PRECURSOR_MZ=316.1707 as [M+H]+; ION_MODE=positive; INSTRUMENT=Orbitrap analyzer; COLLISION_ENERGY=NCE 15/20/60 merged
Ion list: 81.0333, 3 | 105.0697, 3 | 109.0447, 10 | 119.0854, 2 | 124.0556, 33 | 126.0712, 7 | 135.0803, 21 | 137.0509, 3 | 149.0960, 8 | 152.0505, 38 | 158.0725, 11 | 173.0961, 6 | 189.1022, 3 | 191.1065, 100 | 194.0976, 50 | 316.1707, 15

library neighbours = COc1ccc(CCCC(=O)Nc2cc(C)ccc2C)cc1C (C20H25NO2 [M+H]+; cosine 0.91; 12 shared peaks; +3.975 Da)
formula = C19H22FNO2
precursor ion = C19H23FNO2+
groups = amide, methoxy, benzene ring, aryl fluoride
name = N-(3-fluoro-2-methylphenyl)-4-(4-methoxy-2-methylphenyl)butanamide
smiles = COc1ccc(CCCC(=O)Nc2cccc(F)c2C)c(C)c1
